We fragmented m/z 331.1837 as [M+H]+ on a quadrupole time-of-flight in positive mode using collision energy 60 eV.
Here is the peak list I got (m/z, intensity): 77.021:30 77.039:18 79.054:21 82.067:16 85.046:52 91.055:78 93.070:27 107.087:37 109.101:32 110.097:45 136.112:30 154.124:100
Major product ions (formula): 154.124 C9H16NO+; 136.112 C9H14N+; 110.097 C7H12N+; 109.101 C8H13+; 85.046 C5H6F+. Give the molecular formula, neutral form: C16H24F2N2O3. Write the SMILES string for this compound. NC(=O)C1CCC(C2CCN(C(=O)CC3CC(F)(F)C3)CC2)O1.
